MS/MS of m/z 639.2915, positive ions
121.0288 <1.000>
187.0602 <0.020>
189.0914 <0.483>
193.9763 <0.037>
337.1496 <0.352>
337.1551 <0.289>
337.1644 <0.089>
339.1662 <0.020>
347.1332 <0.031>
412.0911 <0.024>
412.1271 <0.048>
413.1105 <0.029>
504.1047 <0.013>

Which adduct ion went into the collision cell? [2M+H]+
State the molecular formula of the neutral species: C17H21NO5
Annotate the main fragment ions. 189.0914 C12H13O2+, 121.0288 C7H5O2+
Canonical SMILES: O=C(O)C1CN(C(=O)c2ccc(OC3CCCC3)cc2)CCO1
Instrument: Bruker timsTOF Pro 2
Which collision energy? 60 eV
CCS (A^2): 253.3
